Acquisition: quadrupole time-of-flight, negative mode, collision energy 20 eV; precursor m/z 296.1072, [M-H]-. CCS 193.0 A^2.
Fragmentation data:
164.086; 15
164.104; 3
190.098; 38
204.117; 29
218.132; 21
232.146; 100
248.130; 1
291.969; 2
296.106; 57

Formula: C13H19N3O3S. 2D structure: CC1(C)C(NC(=O)c2cnn(C3CCC3)c2)CS1(=O)=O.
